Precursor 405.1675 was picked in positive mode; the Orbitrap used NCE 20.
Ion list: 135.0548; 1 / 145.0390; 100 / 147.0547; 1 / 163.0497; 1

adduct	[M+H]+
formula	C21H20N6O3
smiles	O=C1COCC(CC2CN(C(=O)c3cccc(-n4cnnn4)c3)c3ccccc32)N1
